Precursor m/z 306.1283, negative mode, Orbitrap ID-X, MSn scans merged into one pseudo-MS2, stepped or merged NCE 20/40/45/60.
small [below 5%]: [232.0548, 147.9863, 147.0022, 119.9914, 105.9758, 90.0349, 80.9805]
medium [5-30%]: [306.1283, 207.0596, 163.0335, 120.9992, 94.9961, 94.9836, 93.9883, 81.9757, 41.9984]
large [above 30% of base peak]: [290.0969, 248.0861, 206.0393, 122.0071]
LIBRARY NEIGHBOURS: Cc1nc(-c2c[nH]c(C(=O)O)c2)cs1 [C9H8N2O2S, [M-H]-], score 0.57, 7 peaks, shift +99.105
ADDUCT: [M-H]-
NEUTRAL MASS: 307.1354
FORMULA: C15H21N3O2S
DIAGNOSTIC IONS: 41.9984 = cyanate
GROUPS: amide, alcohol, thiazole
SMILES: s1cc(-c2c[nH]c(C(=O)NC(C)(C)C(C)(C)O)c2)nc1C
